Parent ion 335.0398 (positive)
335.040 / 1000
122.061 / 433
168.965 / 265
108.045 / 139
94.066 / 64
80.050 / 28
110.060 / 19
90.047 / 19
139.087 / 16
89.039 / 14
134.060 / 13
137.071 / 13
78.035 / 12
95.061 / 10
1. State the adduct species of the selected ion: [M+H]+
2. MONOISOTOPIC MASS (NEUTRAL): 334.0317
3. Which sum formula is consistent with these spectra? C15H15BrN2O2
4. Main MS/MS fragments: 168.965 C7H6Br+, 122.061 C7H8NO+, 108.045 C6H6NO+
5. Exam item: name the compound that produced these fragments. 2-(2-bromophenyl)-N-[(6-methoxypyridin-3-yl)methyl]acetamide
6. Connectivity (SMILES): COc1ccc(CNC(=O)Cc2ccccc2Br)cn1
7. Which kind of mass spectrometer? Bruker timsTOF Pro 2
8. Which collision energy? stepped 20/40/60 eV
9. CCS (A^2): 167.2
